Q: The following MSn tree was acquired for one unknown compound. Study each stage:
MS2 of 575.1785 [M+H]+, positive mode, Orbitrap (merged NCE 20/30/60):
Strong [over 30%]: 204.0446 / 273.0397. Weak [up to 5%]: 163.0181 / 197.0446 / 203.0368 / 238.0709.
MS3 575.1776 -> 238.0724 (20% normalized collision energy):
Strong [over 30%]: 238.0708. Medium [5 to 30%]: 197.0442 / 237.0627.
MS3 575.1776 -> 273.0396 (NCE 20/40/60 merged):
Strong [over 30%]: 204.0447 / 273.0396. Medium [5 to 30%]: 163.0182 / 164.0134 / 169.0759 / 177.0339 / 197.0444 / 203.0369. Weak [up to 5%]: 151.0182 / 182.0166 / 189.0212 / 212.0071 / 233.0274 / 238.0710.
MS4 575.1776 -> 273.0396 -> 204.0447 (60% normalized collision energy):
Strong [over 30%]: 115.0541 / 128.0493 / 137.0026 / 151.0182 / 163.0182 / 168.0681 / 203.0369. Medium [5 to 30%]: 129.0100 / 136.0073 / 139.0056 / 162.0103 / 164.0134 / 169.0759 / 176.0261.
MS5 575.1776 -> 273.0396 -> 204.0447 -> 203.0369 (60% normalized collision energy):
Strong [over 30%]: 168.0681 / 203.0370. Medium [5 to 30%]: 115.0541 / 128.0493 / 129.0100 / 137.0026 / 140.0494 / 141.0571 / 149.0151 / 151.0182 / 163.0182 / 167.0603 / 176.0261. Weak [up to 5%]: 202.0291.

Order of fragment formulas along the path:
C27H27ClF3N6O3+ -(C15H18N4O3)-> C12H9ClF3N2+ -(CF3)-> C11H9ClN2+ -(H)-> C11H8ClN2+
Q: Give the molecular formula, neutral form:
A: C27H26ClF3N6O3
Q: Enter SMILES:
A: CCOC(=O)C(N)Cc1ccc(-c2cc(OC(c3ccc(Cl)cc3-n3ccc(C)n3)C(F)(F)F)nc(N)n2)cc1
Q: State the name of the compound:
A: Telotristat ethyl
